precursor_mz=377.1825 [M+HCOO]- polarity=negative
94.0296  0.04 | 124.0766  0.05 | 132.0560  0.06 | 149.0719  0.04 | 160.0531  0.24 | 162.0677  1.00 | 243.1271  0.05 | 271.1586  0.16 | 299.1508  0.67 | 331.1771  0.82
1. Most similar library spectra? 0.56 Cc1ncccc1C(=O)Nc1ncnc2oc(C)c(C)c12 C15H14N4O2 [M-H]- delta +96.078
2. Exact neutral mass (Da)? 332.1848
3. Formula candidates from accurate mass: C15H26F2N4S (-1.0 ppm), C17H24N4O3 (-1.6 ppm), C9H25FN6O6 (+7.0 ppm), C16H29ClN2O3 (-7.1 ppm), C20H28O2S (+9.9 ppm); 28 CHNOPSFCl formulas within 10 ppm
4. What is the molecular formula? C17H24N4O3
5. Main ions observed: 331.1771 C17H23N4O3-; 299.1508 C16H19N4O2-; 162.0677 C8H8N3O-
6. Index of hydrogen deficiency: 8
7. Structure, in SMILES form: CCc1noc(CC)c1CNC(=O)NCc1ccc(C)nc1OC
8. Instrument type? Bruker timsTOF Pro 2
9. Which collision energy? 20/40/60 eV combined
10. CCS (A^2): 196.2
